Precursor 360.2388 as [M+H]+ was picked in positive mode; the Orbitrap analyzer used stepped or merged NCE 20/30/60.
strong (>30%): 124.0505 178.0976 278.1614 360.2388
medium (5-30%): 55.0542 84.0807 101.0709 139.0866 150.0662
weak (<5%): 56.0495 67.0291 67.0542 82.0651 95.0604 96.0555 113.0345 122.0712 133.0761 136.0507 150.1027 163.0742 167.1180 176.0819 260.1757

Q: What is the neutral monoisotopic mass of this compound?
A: 359.2321
Q: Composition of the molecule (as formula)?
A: C19H29N5O2
Q: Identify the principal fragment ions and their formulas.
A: 278.1614 C13H20N5O2+; 178.0976 C9H12N3O+; 150.0662 C7H8N3O+; 124.0505 C5H6N3O+; 55.0542 C4H7+
Q: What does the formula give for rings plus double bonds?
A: 8
Q: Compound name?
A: 1-{1-[6-(cyclohexyloxy)pyrazin-2-yl]piperidin-4-yl}-1,3-diazinan-2-one
Q: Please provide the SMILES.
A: C1CCNC(=O)N1C1CCN(c2cncc(OC3CCCCC3)n2)CC1
